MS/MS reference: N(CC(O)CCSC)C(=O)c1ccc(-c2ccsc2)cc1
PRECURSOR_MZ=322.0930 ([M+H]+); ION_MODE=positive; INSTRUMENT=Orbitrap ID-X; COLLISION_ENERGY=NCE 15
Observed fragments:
187.0212 999
304.0826 551
322.0928 453
118.0684 333
305.0665 227
70.0650 82
101.0418 77
119.0525 32
90.0371 30
